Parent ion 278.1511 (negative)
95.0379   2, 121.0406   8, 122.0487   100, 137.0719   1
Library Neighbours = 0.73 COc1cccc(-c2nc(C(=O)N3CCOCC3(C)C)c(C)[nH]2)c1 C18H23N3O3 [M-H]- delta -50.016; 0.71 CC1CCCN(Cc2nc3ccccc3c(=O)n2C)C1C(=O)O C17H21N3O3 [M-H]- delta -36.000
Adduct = [M-H]-
Formula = C14H21N3O3
Fragments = 122.0487 C6H6N2O-; 121.0406 C6H5N2O-
Smiles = C1(C(C)NC(=O)Nc2cn(C)c(=O)cc2C)CCCO1
Instrument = Bruker timsTOF Pro 2
Collision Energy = 60 eV
Ccs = 183.0
